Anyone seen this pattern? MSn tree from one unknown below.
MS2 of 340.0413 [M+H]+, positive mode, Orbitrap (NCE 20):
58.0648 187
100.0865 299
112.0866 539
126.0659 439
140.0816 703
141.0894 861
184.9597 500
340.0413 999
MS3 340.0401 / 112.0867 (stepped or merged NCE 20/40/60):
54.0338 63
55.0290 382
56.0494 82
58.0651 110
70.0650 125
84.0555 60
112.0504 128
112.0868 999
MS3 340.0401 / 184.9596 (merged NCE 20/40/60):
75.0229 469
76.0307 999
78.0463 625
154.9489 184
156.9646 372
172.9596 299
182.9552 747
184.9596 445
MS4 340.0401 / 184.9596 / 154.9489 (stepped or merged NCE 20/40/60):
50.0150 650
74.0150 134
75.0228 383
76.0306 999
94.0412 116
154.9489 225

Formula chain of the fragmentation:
C12H15BrN5O2+, minus C5H9N5O gives C7H6BrO+, minus CH2O gives C6H4Br+
- What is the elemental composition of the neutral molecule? C12H14BrN5O2
- Deduced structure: CCCn1nnnc1NC(=O)COc1ccc(Br)cc1
- Compound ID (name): 2-(4-bromophenoxy)-N-(1-propyl-1H-tetraazol-5-yl)acetamide
